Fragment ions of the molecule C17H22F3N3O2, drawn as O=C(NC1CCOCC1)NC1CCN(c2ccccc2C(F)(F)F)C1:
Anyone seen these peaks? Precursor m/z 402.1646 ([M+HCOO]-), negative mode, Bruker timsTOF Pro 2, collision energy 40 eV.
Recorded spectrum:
134.0419; 183
143.0827; 35 C6H11N2O2-
145.0267; 248 C7H4F3-
148.0534; 162
160.0401; 797
169.0753; 75 C11H9N2-
183.1124; 260
201.0646; 330 C9H8F3N2-
229.0960; 344 C11H12F3N2-
268.1505; 64
297.1411; 81
356.1603; 1000 C17H21F3N3O2-
